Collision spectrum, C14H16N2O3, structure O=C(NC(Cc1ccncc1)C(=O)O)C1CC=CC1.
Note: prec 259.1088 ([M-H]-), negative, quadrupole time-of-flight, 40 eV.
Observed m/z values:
	148.0403 <13> "C8H6NO2-"
	110.0608 <5> "C6H8NO-"
	104.0499 <100> "C7H6N-"
	92.0495 <97> "C6H6N-"
	78.0338 <49> "C5H4N-"
	72.0082 <2> "C2H2NO2-"
Collision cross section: 161.7
